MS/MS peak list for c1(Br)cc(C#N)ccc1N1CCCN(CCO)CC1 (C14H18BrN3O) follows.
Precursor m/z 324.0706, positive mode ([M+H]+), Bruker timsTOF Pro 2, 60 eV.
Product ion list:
102.035(151) [C7H4N+]
116.051(137)
117.058(132)
129.045(548) [C8H5N2+]
130.053(282) [C8H6N2+]
143.061(999) [C9H7N2+]
208.972(420) [C8H6BrN2+]
222.987(116) [C9H8BrN2+]
